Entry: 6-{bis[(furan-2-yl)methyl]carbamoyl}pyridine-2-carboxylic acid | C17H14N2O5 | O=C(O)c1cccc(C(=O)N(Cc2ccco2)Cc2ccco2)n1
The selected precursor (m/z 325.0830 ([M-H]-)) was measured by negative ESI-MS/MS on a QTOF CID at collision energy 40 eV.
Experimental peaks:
- (78.033 6)
- (91.030 5)
- (94.030 35) <C5H4NO->
- (96.044 6)
- (102.034 5)
- (105.022 13) <C6H3NO->
- (121.041 35) <C6H5N2O->
- (129.059 11) <C9H7N->
- (130.068 12) <C9H8N->
- (144.044 4)
- (158.061 27) <C10H8NO->
- (171.057 30) <C10H7N2O->
- (182.048 9)
- (186.055 5)
- (199.052 100) <C11H7N2O2->
- (201.066 65)
CCS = 178.3
